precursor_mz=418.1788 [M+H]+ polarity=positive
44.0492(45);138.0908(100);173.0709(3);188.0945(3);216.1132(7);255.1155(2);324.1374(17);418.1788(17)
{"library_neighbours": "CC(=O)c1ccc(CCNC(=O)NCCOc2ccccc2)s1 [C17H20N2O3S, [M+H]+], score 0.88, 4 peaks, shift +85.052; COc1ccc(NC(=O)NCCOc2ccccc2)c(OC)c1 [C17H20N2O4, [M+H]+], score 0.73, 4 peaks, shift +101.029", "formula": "C21H27N3O4S", "fragments": "324.1374 C15H22N3O3S+; 216.1132 C12H14N3O+; 138.0908 C8H12NO+; 44.0492 C2H6N+", "smiles": "CCCS(=O)(=O)N1CCc2ccc(NC(=O)NCCOc3ccccc3)cc2C1", "instrument": "Orbitrap ID-X", "collision_energy": "stepped or merged NCE 20/30/60"}
